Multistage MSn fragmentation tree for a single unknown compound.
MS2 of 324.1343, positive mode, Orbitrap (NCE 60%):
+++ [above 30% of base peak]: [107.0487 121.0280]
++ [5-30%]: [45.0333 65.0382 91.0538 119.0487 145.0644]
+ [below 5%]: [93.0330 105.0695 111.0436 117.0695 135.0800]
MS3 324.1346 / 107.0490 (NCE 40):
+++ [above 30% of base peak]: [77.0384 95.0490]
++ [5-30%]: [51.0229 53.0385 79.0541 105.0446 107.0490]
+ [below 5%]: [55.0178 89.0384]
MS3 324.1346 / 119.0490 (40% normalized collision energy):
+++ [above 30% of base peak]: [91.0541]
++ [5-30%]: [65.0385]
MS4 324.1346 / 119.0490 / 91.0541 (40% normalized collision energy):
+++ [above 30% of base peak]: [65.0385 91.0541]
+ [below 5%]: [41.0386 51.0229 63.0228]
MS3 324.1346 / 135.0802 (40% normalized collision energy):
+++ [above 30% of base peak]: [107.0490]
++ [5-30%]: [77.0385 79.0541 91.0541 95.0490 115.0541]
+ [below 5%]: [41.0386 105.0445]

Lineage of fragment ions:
C18H18N3O3+, minus C11H11N3O2 gives C7H7O+
C18H18N3O3+, minus C10H11N3O2 gives C8H7O+, minus CO gives C7H7+
C18H18N3O3+, minus C9H7N3O2 gives C9H11O+
ADDUCT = [M+H]+
FORMULA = C18H17N3O3
NAME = N-(4-phenyl-1,2,5-oxadiazol-3-yl)-2-propoxybenzamide
SMILES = CCCOc1ccccc1C(=O)Nc1nonc1-c1ccccc1
